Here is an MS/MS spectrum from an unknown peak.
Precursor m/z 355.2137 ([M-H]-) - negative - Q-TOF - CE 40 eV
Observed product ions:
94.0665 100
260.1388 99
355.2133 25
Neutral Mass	356.2212
Precursor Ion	C20H27N4O2-
Fragments	260.1388 C14H18N3O2-, 94.0665 C6H8N-
Formula	C20H28N4O2
Rdbe	9
Groups	amide
Smiles	C1(NC(=O)c2c(C)ccn2C)CCC(NC(=O)c2c(C)ccn2C)CC1
